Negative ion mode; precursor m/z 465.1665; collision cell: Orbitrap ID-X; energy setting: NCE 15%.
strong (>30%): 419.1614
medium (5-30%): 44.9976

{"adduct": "[M+HCOO]-", "formula": "C24H24N2O5", "precursor_ion": "C25H25N2O7-", "fragments": "419.1614 C24H23N2O5-", "neutral_losses": "CH2O2 (formic acid from the adduct) to 419.1614", "groups": "amide, methoxy, benzene ring, furan", "smiles": "COc1ccc(CC(=O)Nc2ccc3c(c2)CN(C(=O)c2ccco2)CC3)cc1OC"}
